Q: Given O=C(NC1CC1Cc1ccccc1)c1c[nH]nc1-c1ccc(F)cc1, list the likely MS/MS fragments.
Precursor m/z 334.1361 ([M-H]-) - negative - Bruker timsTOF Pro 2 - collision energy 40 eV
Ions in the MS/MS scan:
strong (>30%): 161.0516
medium (5-30%): 132.0378 133.0452 160.0439 188.0390 196.0526
weak (<5%): 202.0422
